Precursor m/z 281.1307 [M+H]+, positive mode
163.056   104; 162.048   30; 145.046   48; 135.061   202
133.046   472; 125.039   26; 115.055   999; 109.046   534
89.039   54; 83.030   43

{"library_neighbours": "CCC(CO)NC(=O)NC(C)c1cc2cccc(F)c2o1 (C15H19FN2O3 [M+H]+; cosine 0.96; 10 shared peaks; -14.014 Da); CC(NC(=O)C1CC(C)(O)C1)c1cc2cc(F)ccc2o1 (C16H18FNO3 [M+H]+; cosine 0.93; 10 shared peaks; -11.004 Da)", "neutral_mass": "280.1223", "formula": "C14H17FN2O3", "fragments": "163.056 C10H8FO+; 145.046 C10H6F+; 135.061 C9H8F+; 133.046 C9H6F+; 109.046 C7H6F+", "groups": "alcohol, urea, benzene ring, furan, aryl fluoride", "smiles": "CC(O)CNC(=O)NC(C)c1cc2cccc(F)c2o1", "name": "1-[1-(7-fluoro-1-benzofuran-2-yl)ethyl]-3-[(2R)-2-hydroxypropyl]urea", "instrument": "Bruker timsTOF Pro 2", "collision_energy": "60 eV"}
